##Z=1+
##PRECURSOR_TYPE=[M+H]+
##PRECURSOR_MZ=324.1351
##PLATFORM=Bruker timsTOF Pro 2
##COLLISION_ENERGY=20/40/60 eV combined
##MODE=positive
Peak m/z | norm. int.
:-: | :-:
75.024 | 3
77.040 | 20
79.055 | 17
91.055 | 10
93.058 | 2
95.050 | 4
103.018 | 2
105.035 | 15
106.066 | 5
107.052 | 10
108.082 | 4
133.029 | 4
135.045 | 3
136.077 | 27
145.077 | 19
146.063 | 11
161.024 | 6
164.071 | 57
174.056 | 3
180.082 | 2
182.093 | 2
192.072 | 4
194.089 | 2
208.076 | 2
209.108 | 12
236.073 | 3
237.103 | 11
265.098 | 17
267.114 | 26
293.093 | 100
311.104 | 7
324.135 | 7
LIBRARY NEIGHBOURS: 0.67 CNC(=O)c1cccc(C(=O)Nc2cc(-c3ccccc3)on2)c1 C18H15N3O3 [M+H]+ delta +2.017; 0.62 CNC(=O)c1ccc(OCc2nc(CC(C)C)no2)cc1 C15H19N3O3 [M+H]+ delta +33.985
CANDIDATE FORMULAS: C18H17N3O3 (+2.6 ppm), C10H18F5N3O3 (+3.1 ppm), C18H20ClF2N (+8.0 ppm); 43 CHNOPSFCl formulas within 10 ppm
FORMULA: C18H17N3O3
PRECURSOR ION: C18H18N3O3+
FRAGMENTS: 293.093 C17H13N2O3+, 164.071 C9H10NO2+, 136.077 C8H10NO+
NEUTRAL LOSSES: CH5N (methylamine) to 293.093
GROUPS: amide; benzene ring
SMILES: CNC(=O)c1cccc(OCc2nc(-c3cccc(C)c3)no2)c1
NAME: N-methyl-3-{[3-(3-methylphenyl)-1,2,4-oxadiazol-5-yl]methoxy}benzamide
